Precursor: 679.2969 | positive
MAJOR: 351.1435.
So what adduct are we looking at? [2M+Na]+. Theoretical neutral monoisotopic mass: 328.1535. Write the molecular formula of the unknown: C17H20N4O3. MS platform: Bruker timsTOF Pro 2. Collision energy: 20 eV. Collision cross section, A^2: 240.0.
